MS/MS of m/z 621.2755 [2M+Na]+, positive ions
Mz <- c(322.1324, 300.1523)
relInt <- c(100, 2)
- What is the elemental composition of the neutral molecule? C17H18FN3O
- Key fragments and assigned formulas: 322.1324 C17H18FN3NaO+
- Instrument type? Bruker timsTOF Pro 2
- Collision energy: 40 eV
- CCS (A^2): 251.2
